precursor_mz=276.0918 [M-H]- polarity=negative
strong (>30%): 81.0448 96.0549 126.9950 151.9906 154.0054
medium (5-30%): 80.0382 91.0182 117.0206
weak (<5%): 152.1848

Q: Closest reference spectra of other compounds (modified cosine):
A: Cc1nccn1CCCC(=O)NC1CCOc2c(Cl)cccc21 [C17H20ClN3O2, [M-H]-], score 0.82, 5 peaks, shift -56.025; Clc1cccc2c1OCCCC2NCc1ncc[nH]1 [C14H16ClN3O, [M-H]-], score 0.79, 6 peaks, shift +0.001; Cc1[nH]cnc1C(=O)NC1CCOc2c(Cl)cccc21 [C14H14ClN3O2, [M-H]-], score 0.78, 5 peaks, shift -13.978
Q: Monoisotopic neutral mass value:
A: 277.0982
Q: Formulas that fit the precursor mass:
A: C14H16ClN3O (+3.2 ppm), C8H18ClF2N3O3 (-5.0 ppm), C9H16ClF4N3 (+7.9 ppm); 26 CHNOPSFCl formulas within 10 ppm
Q: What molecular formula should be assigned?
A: C14H16ClN3O
Q: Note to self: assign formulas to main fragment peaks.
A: 154.0054 C7H5ClNO-, 151.9906 C7H3ClNO-, 126.9950 C6H4ClO-, 96.0549 C4H6N3-, 81.0448 C4H5N2-
Q: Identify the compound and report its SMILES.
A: Clc1ccc2c(c1)OCCCC2NCc1ncc[nH]1
Q: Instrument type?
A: Bruker timsTOF Pro 2
Q: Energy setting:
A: 60 eV
Q: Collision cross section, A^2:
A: 164.0
